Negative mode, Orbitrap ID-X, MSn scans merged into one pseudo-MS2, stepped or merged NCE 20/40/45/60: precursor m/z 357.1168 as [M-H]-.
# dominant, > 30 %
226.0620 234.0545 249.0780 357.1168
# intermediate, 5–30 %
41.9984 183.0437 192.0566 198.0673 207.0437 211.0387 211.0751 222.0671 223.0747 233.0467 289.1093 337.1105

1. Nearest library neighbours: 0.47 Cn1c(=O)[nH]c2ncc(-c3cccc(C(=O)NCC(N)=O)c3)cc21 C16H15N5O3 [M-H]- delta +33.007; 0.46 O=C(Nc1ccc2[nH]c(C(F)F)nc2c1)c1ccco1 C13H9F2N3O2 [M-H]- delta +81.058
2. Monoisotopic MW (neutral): 358.1241
3. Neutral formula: C18H16F2N4O2
4. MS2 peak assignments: 289.1093 C17H13N4O-; 249.0780 C14H9N4O-; 223.0747 C13H9N3O-
5. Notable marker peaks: 41.9984 = cyanate
6. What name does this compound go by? N-[1-(difluoromethyl)cyclopropyl]-3-{1-methyl-2-oxo-1H,2H,3H-imidazo[4,5-b]pyridin-6-yl}benzamide
7. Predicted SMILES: Cn1c(=O)[nH]c2ncc(-c3cccc(C(=O)NC4(C(F)F)CC4)c3)cc21
